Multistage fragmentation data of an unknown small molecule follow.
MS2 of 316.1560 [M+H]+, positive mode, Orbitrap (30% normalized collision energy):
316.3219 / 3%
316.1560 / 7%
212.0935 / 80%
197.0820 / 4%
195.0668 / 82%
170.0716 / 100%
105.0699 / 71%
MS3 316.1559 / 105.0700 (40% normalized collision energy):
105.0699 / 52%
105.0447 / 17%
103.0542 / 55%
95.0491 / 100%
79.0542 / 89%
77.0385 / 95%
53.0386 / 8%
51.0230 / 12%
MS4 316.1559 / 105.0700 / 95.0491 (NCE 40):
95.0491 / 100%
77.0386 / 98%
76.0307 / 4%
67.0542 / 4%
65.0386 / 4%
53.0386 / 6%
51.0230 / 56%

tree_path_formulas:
C19H18N5+, minus C11H9N5 gives C8H9+
{"formula": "C19H17N5", "smiles": "CC(N=C(NC#N)Nc1cccc2ncccc12)c1ccccc1"}
